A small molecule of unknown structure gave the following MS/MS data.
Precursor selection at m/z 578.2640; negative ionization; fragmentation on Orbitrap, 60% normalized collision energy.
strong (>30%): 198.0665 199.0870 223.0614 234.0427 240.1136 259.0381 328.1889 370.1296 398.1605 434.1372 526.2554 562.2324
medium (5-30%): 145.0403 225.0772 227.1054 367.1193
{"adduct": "[M-H]-", "neutral_mass": "579.2725", "formula": "C30H38ClN7O3", "class": "Benzenoids > Benzene and substituted derivatives", "groups": "amide; alcohol; methoxy; tertiary amine; aniline nitrogen; benzene ring; piperazine", "smiles": "CNC(=O)c1ccccc1Nc1nc(Nc2ccc3c(c2OC)CCCC(N2CCN(CCO)CC2)C3)ncc1Cl"}
